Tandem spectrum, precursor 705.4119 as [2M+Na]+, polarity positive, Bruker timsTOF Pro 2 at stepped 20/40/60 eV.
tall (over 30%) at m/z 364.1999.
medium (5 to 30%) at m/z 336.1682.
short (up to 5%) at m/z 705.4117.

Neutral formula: C20H27N3O2. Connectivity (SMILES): Cc1cccc(C2(C(=O)N3CCCC(N4CCNC4=O)C3)CCC2)c1.
